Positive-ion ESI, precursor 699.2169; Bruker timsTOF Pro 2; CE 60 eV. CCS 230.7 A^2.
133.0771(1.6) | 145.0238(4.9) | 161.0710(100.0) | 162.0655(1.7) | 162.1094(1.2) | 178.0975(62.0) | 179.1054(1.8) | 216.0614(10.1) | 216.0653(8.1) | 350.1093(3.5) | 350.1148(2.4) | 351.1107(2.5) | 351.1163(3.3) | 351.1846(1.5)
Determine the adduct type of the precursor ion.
[2M+H]+
Exact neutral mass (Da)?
349.1038
Q: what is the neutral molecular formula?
C17H14F3N3O2
Top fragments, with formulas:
178.0975 C9H12N3O+; 161.0710 C9H9N2O+
Compound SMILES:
O=C(Cc1cc(F)c(F)cc1F)NCCn1c(=O)[nH]c2ccccc21
